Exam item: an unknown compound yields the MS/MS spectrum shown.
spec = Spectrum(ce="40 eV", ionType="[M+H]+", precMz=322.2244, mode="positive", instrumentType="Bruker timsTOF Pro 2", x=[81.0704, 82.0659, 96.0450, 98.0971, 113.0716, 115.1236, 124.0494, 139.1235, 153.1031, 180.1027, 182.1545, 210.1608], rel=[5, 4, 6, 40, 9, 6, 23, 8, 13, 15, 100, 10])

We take [M+H]+, so the intact neutral weighs 322.2244 - 1.0073 = 321.2171 Da.
We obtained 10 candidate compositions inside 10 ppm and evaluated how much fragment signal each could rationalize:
C13H28FN5O3 -1.5 ppm, 72%
C16H27N5O2 +2.0 ppm, 100%
C11H28ClN9 +4.7 ppm, 79%
C11H25F2N9 -9.3 ppm, 84%
C14H26F3N5 +9.6 ppm, 94%
A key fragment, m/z 180.1027, matches C10H14NO2+ derived from C16H27N5O2 and has no counterpart in C14H26F3N5.
Consensus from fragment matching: C16H27N5O2 (+2.0 ppm error, RDBE 6).
Key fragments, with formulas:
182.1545 C11H20NO+, loss of C5H8N4O
180.1027 C10H14NO2+, loss of C6H14N4
153.1031 C8H13N2O+, loss of C8H15N3O
124.0494 C5H6N3O+, loss of C11H22N2O
98.0971 C6H12N+, loss of C10H16N4O2
Fragment-to-structure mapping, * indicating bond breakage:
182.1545 *C(C)CN(CC(*)C)C(=O)C(C)(C)C
153.1031 *CC(=O)N1C(C)CN(*)CC1C
124.0494 *C(=O)Cc1cnnn1C
Formula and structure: C16H27N5O2; CC1CN(C(=O)C(C)(C)C)CC(C)N1C(=O)Cc1cnnn1C
